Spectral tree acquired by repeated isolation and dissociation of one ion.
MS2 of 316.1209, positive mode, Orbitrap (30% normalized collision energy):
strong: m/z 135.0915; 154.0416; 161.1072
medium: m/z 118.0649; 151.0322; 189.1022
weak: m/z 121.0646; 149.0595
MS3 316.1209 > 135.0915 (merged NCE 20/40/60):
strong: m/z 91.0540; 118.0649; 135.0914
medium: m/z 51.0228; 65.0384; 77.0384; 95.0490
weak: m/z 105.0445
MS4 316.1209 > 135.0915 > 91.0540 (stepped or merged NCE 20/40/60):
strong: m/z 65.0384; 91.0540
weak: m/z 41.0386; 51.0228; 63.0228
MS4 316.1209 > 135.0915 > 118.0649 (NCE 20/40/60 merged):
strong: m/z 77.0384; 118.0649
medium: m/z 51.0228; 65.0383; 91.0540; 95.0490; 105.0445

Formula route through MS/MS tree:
C17H19ClN3O+ -(C9H8ClNO)-> C8H11N2+ -(CH4N2)-> C7H7+
C17H19ClN3O+ -(C9H8ClNO)-> C8H11N2+ -(H3N)-> C8H8N+
Question: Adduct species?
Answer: [M+H]+
Question: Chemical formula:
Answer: C17H18ClN3O
Question: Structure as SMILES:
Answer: CC(=NNC(=O)C(C)Nc1cccc(Cl)c1)c1ccccc1
